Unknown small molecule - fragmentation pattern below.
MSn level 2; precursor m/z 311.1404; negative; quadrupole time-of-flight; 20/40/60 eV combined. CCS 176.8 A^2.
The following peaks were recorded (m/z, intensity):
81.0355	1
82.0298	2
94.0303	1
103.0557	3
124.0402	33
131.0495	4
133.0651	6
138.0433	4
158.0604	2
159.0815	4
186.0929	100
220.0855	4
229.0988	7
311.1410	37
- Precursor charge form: [M-H]-
- Give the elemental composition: C18H20N2O3
- Give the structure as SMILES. c1(CC(NC(=O)c2occc2C)C(=O)NC2CC2)ccccc1
